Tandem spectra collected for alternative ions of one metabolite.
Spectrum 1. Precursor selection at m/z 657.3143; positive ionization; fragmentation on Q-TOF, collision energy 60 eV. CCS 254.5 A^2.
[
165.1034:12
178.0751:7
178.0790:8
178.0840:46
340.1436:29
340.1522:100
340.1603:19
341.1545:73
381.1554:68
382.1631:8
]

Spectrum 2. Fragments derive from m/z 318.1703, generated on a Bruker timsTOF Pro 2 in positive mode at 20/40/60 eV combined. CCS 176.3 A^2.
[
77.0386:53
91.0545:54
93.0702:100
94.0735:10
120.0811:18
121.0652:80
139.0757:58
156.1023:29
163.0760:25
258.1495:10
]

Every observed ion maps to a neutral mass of 317.1625 from 657.3143 as [2M+Na]+, 317.1630 from 318.1703 as [M+H]+.
formula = C18H23NO4
fragments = from the [2M+Na]+ precursor, 340.1522 C18H23NNaO4+, 178.0840 C8H13NNaO2+
smiles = Cc1ccccc1C(CC(=O)O)NC(=O)C1CC12CCOCC2
